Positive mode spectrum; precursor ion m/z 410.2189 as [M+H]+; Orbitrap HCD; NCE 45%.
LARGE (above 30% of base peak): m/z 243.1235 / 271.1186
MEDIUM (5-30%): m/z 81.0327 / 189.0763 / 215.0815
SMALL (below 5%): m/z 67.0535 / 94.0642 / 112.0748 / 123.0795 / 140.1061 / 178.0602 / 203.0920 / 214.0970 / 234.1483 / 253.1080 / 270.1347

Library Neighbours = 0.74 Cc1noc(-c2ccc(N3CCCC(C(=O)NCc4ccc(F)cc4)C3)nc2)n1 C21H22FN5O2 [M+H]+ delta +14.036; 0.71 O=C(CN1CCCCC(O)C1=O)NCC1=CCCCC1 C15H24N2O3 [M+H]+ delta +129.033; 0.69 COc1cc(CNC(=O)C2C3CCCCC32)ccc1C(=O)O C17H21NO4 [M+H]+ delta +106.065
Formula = C22H27N5O3
Precursor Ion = C22H28N5O3+
Fragments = 271.1186 C14H15N4O2+, 243.1235 C13H15N4O+, 203.0920 C10H11N4O+, 189.0763 C9H9N4O+, 81.0327 C5H5O+
Smiles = n1oc(-c2ccc(N3CCCC(C(=O)NC(C)CCc4ccco4)C3)nc2)nc1C
